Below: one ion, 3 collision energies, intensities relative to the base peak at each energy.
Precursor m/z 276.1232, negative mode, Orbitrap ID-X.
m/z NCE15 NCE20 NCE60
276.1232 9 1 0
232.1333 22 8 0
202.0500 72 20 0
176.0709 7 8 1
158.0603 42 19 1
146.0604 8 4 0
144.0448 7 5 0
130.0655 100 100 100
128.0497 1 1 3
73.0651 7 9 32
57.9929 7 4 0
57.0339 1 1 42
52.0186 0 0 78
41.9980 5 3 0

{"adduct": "[M-H]-", "fragments": "232.1333 C14H18NO2-, 202.0500 C11H8NO3-, 158.0603 C10H8NO-, 130.0655 C9H8N-, 73.0651 C4H9O-, 57.0339 C3H5O-, 52.0186 C3H2N-", "formula": "C15H19NO4", "smiles": "CC(C)(C)OC(=O)NC1(C(=O)O)CCc2ccccc21"}
